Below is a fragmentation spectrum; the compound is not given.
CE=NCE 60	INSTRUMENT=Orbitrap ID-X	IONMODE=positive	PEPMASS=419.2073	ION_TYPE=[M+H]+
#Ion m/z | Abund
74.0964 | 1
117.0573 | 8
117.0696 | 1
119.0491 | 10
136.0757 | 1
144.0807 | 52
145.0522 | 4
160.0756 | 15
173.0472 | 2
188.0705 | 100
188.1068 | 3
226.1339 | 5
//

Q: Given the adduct [M+H]+, what is the neutral mass? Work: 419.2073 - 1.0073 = 418.2000 Da.
5 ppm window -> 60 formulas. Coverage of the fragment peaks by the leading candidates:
C19H27ClN8O +0.9 ppm, 100%
C24H26N4O3 -1.1 ppm, 100%
C18H27N8O2P +1.4 ppm, 100%
C17H23FN10O2 +2.6 ppm, 100%
C17H26N10OS -2.8 ppm, 100%
Result: C24H26N4O3 (-1.1 ppm, RDBE 14). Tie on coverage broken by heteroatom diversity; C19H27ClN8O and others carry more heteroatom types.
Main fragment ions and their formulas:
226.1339 C14H16N3+, loss of C10H11NO3
188.0705 C11H10NO2+, loss of C13H17N3O
160.0756 C10H10NO+, loss of C14H17N3O2
145.0522 C9H7NO+, loss of C15H20N3O2
144.0807 C10H10N+, loss of C14H17N3O3
117.0573 C8H7N+, loss of C16H20N3O3
Fragment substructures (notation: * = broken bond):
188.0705 *C(=O)c1cc2cc(OC)ccc2n1C
160.0756 *c1cc2cc(OC)ccc2n1C
144.0807 *CCc1c[nH]c2ccccc12
117.0573 *c1c[nH]c2ccccc12
Compound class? Carboxylic acids and derivatives
The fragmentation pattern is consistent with COc1ccc2c(c1)cc(C(=O)NC(C)C(=O)NCCc1c[nH]c3ccccc13)n2C, formula C24H26N4O3.
